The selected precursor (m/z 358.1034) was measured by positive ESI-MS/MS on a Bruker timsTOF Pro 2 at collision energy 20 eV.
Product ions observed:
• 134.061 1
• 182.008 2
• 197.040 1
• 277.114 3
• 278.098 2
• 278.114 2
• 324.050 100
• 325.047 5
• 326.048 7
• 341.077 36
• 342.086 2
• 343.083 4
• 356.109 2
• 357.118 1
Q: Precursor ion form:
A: [M+NH4]+
Q: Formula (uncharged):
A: C15H14F2N2O3S
Q: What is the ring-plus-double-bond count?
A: 9
Q: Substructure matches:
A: amide; sulfonamide; benzene ring; aryl fluoride
Q: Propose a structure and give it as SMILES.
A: NC(=O)c1cccc(CNS(=O)(=O)Cc2c(F)cccc2F)c1
